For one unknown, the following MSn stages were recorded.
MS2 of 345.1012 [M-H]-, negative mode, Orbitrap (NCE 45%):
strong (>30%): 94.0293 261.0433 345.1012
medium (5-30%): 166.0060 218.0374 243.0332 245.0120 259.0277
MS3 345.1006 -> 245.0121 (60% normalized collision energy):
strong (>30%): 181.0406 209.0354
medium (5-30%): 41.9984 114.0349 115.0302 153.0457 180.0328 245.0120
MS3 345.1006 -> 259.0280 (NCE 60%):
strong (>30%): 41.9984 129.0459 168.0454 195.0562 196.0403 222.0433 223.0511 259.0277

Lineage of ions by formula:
C18H18ClN2O3- -(C6H12O)-> C12H6ClN2O2-
C18H18ClN2O3- -(C5H10O)-> C13H8ClN2O2-
{"formula": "C18H19ClN2O3", "smiles": "Cc1ccc(Cl)cc1NC(=O)c1ccc(OC2CCOCC2)nc1"}
